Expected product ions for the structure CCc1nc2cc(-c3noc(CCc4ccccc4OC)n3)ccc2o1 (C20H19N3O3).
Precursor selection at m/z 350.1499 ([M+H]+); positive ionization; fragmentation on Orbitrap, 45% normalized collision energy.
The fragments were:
121.064/100, 229.085/30, 188.082/24, 135.080/18, 173.071/17, 350.150/14, 187.074/7, 189.066/7, 93.070/6, 91.054/5, 145.028/4, 109.064/4, 105.070/4, 139.006/2
